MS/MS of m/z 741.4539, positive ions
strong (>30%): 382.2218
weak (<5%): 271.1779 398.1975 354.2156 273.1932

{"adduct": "[2M+Na]+", "neutral_mass": "359.2321", "formula": "C19H29N5O2", "fragments": "382.2218 C19H29N5NaO2+, 271.1779 C15H24N2NaO+", "smiles": "Cc1n[nH]nc1C(=O)N1CCC2(CCCC2NC(=O)CC2CC2C)CC1", "instrument": "Bruker timsTOF Pro 2", "collision_energy": "20/40/60 eV combined", "ccs": "274.5"}
